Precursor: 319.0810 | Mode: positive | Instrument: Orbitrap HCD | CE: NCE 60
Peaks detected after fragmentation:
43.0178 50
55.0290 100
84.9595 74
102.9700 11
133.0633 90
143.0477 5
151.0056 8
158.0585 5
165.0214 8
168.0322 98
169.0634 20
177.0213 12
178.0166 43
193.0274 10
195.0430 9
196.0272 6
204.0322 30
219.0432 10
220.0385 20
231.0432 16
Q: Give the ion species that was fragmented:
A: [M+H]+
Q: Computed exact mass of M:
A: 318.0744
Q: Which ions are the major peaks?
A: 231.0432 C11H8ClN4+; 220.0385 C9H7ClN5+; 219.0432 C10H8ClN4+; 195.0430 C8H8ClN4+; 193.0274 C8H6ClN4+; 178.0166 C8H5ClN3+; 143.0477 C8H5N3+; 43.0178 C2H3O+
Q: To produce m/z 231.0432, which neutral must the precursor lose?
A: CH4N4O
Q: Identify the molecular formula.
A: C12H11ClN8O
Q: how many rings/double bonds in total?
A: 11
Q: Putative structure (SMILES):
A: O=C(CCn1cnnn1)Nc1cc(Cl)ccc1-n1cncn1
